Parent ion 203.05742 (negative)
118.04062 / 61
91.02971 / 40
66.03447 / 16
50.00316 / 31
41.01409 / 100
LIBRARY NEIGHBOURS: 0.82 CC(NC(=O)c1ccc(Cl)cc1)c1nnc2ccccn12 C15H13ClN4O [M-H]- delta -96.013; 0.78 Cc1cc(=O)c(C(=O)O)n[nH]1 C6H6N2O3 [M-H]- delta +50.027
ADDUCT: [M-H]-
FORMULA: C9H8N4O2
SMILES: c1cncc(-n2nc(C)c(C(=O)O)n2)c1
INSTRUMENT: Orbitrap ID-X
COLLISION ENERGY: NCE 60%
